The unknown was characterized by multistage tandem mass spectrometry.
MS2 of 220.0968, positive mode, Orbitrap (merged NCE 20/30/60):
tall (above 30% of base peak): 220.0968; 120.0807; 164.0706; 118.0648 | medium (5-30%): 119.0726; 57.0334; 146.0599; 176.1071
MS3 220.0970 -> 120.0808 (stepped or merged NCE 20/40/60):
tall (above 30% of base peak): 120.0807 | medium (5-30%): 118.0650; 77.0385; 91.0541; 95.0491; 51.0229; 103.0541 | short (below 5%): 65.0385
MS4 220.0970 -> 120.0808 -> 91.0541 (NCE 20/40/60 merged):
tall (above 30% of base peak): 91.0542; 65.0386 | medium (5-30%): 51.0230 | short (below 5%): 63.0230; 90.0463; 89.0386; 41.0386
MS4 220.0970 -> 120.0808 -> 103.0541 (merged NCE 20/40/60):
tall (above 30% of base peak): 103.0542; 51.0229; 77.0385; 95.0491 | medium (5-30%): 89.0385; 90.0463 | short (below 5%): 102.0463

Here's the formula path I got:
C12H14NO3+ -(C4H4O3)-> C8H10N+ -(CH3N)-> C7H7+
C12H14NO3+ -(C4H4O3)-> C8H10N+ -(H3N)-> C8H7+
Adduct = [M+H]+
Formula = C12H13NO3
Smiles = CCC(=O)N1CCc2cc(C(=O)O)ccc21
